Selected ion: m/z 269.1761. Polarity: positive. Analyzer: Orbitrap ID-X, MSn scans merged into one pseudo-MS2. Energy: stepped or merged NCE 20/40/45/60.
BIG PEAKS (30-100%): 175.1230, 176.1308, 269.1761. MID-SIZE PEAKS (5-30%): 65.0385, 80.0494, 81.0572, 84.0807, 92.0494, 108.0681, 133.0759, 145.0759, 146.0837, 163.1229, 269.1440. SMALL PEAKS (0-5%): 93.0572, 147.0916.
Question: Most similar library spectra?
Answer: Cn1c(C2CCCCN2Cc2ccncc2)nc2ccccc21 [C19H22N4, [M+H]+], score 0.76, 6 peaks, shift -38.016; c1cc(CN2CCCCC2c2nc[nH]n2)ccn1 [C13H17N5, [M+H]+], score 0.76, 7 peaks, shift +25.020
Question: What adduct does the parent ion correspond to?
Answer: [M+H]+
Question: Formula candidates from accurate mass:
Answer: C16H20N4 (+0.1 ppm), C12H25FO5 (+0.8 ppm), C8H24N6O2S (+2.5 ppm); 4 CHNOPSFCl formulas within 5 ppm
Question: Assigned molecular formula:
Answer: C16H20N4
Question: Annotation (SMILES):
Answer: c1ccc(NCc2ccnc(N3CCCCC3)c2)nc1
